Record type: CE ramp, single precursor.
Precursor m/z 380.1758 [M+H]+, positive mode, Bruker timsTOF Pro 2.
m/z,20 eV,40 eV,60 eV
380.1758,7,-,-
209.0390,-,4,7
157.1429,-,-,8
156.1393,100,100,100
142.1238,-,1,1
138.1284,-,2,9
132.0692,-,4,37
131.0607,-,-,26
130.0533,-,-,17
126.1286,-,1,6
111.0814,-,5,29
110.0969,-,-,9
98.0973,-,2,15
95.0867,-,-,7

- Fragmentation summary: 156.1393 C9H18NO+, 111.0814 C7H11O+, 98.0973 C6H12N+
- What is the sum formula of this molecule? C17H25N5O3S
- Connectivity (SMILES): C1N(Cc2nnnn2-c2ccc(S(C)(=O)=O)cc2)CCCC1(CC)CO
